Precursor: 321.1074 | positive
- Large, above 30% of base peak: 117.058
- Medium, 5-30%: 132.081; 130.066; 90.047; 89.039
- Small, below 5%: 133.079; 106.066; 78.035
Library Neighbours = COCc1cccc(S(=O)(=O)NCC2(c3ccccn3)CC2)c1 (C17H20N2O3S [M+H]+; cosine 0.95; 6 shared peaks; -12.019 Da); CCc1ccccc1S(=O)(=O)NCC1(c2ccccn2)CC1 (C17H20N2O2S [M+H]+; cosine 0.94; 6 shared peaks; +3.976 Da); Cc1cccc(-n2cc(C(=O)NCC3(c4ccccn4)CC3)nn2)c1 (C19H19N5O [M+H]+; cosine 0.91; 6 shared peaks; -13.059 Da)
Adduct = [M+H]+
Neutral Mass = 320.0995
Formula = C16H17FN2O2S
Fragments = 132.081 C9H10N+; 130.066 C9H8N+; 90.047 C7H6+
Rdbe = 9
Smiles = Cc1cc(F)cc(S(=O)(=O)NCC2(c3ccccn3)CC2)c1
Name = 3-fluoro-5-methyl-N-{[1-(pyridin-2-yl)cyclopropyl]methyl}benzene-1-sulfonamide
Instrument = Bruker timsTOF Pro 2
Collision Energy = 60 eV
Ccs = 173.2
